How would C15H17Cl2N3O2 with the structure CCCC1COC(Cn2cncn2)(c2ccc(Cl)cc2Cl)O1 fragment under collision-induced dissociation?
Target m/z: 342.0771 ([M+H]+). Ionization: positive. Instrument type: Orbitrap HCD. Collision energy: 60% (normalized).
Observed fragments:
Big peaks [> 30 %] | 158.9765 [C7H5Cl2+]
Mid-size peaks [5–30 %] | 41.0385 [C3H5+] / 69.0697 [C5H9+] / 172.9561 [C7H3Cl2O+]
Small peaks [≤ 5 %] | 70.0397 [C2H4N3+]
